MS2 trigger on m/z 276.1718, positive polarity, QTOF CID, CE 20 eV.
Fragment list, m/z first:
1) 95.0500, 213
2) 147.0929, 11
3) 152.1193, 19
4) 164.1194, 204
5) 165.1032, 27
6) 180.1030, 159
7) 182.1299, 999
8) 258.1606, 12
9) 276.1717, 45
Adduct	[M+H]+
Formula	C15H21N3O2
Groups	amide, pyrazole
Smiles	Cc1c(C2OCCC2NC(=O)C=C2CCC2)cnn1C
